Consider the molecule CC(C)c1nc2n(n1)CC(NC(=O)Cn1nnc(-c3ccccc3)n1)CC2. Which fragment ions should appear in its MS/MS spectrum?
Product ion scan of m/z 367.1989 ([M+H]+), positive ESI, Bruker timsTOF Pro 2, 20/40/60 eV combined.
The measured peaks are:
strong (>30%): 164.119 [C9H14N3+] 207.125 [C10H15N4O+] 339.193
medium (5-30%): 104.051 122.072 [C6H8N3+] 125.095 138.103 [C7H12N3+] 149.087 180.137 191.093 [C9H11N4O+] 191.130 [C10H15N4+] 192.100 367.200 [C18H23N8O+]
weak (<5%): 68.050 [C4H6N+] 131.061 [C8H7N2+] 148.087 [C8H10N3+] 150.103 [C8H12N3+] 162.103 [C9H12N3+] 205.145 [C11H17N4+] 218.140 [C11H16N5+]
Ion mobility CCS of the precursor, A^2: 181.9
